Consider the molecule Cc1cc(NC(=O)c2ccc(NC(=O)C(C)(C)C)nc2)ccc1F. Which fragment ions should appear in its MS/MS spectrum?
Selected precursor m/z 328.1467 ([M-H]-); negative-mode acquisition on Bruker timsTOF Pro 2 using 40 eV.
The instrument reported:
m/z  intensity  label
328.145  6  C18H19FN3O2-
242.074  2  C13H9FN3O-
177.103  100  C10H13N2O-
150.036  4  C8H5FNO-
125.072  11
120.033  24  C6H4N2O-
100.076  4  C5H10NO-
93.045  6  C5H5N2-
CCS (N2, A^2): 203.5
